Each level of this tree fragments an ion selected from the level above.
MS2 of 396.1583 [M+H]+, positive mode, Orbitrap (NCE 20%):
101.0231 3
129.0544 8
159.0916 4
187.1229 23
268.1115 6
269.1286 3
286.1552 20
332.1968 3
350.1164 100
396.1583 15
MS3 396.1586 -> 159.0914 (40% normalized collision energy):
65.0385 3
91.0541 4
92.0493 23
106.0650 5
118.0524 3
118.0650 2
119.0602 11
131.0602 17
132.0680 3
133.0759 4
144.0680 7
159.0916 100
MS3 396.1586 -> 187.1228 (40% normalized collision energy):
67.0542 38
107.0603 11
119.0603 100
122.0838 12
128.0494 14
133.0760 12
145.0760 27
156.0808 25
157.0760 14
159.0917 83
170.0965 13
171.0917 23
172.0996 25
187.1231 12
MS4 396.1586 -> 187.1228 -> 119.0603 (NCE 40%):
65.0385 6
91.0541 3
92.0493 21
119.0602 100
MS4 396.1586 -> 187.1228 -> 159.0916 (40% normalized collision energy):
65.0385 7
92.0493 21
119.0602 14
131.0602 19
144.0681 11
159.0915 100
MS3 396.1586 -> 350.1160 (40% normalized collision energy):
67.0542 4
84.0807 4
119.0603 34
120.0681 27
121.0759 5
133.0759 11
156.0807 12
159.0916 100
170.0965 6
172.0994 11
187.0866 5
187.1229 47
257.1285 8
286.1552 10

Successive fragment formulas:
C18H26N3O5S+ -(C8H15NO5S)-> C10H11N2+
C18H26N3O5S+ -(C6H11NO5S)-> C12H15N2+ -(C5H8)-> C7H7N2+
C18H26N3O5S+ -(C6H11NO5S)-> C12H15N2+ -(C2H4)-> C10H11N2+
C18H26N3O5S+ -(C2H6O)-> C16H20N3O4S+
Q: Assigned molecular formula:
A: C18H25N3O5S
Q: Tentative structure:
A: N1(C(=O)CCC(=O)OCC)CCC(N2c3ccccc3N(C)S2(=O)=O)CC1
